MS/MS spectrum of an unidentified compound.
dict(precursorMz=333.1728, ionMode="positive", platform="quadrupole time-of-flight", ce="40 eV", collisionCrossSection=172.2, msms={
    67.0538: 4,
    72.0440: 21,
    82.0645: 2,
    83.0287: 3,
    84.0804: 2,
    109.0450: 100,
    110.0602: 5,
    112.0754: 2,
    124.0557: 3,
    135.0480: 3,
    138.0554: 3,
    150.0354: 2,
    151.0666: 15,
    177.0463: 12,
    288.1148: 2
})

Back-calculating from [M+H]+, 333.1728 - 1.0073 yields a neutral mass of 332.1655 Da.
Only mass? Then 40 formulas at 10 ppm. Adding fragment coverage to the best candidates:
C14H22F2N4O3 -1.4 ppm, 88%
C17H21FN4O2 +2.0 ppm, 94%
C10H18F2N10O +6.7 ppm, 86%
Fragment-based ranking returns C17H21FN4O2; error = +2.0 ppm, RDBE = 9.
Assign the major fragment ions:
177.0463 C9H6FN2O+, loss of C8H16N2O
151.0666 C8H8FN2+, loss of C9H14N2O2
110.0602 C6H8NO+, loss of C11H14FN3O
109.0450 C7H6F+, loss of C10H16N4O2; fluorobenzyl
72.0440 C3H6NO+, loss of C14H16FN3O
Pretty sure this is 4-{3-[(4-fluorophenyl)methyl]-1,2,4-oxadiazol-5-yl}-N,N-dimethylpiperidine-1-carboxamide, C17H21FN4O2, SMILES C(c1ccc(F)cc1)c1noc(C2CCN(C(=O)N(C)C)CC2)n1.
